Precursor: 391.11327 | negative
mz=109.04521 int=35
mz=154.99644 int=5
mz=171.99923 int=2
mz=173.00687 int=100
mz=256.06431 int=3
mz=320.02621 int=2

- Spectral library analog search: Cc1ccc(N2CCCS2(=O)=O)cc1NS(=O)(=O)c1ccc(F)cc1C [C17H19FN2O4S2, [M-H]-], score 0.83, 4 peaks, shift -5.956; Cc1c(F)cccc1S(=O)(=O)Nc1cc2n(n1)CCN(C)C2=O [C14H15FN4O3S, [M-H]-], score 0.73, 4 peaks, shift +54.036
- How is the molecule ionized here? [M-H]-
- Elemental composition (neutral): C19H21FN2O4S
- Peak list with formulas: 109.04521 C7H6F-
- Report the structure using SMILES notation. Cc1cc(F)ccc1S(=O)(=O)Nc1ccc2c(c1)N(C)C(=O)C(C)(C)CO2
- Instrument: Orbitrap ID-X
- CE: NCE 60%
